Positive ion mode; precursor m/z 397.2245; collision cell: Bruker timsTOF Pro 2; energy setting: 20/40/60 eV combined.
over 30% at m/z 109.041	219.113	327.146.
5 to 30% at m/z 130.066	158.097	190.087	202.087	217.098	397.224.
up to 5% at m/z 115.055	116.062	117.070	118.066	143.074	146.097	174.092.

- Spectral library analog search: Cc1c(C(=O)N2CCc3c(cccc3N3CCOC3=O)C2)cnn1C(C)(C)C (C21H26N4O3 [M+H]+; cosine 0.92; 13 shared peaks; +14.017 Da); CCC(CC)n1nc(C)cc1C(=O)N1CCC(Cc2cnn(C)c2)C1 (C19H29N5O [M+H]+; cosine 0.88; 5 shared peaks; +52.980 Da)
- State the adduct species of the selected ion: [M+H]+
- State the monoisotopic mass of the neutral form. 396.2161
- Which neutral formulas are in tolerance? C19H37FO3S2 (+1.0 ppm), C22H28N4O3 (+2.7 ppm), C12H32N10OS2 (-7.5 ppm), C16H30F6N2O2 (-9.9 ppm); 63 CHNOPSFCl formulas within 10 ppm
- Which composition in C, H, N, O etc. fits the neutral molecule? C22H28N4O3
- Main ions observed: 327.146 C17H19N4O3+, 219.113 C12H15N2O2+, 109.041 C5H5N2O+
- Structure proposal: C(C)C(CC)n1nc(C)cc1C(=O)N1CCc2c(cccc2N2CCOC2=O)C1
